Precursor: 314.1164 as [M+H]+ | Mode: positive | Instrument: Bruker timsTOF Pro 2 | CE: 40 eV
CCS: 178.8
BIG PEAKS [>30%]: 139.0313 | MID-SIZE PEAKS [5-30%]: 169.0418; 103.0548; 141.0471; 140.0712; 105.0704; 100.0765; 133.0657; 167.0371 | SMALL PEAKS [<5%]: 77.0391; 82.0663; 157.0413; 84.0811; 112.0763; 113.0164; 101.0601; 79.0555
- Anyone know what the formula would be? C15H20ClNO4
- SMILES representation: Cc1cc(OCC(=O)NC(C)CCC(=O)O)cc(C)c1Cl
- Compound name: 4-[2-(4-chloro-3,5-dimethylphenoxy)acetamido]pentanoic acid
